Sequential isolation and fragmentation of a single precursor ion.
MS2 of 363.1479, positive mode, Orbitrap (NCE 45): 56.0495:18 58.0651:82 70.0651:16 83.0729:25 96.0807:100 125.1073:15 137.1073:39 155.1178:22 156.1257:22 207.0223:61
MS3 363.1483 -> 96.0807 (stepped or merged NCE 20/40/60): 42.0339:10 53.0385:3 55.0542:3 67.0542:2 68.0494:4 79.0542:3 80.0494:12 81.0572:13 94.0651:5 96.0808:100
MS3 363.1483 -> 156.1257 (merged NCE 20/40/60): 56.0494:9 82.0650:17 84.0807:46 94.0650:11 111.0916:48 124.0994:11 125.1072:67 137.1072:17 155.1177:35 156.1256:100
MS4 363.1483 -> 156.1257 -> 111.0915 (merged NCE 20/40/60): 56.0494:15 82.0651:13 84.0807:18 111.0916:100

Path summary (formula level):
C17H23N4O3S+ -(C11H13N3O3S)-> C6H10N+
C17H23N4O3S+ -(C9H7N2O2S)-> C8H16N2O+ -(C2H5O)-> C6H11N2+
Question: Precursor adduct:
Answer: [M+H]+
Question: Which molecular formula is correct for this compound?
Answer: C17H22N4O3S
Question: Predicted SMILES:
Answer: CN1CCC2OCCN(S(=O)(=O)c3cnn(-c4ccccc4)c3)C2C1
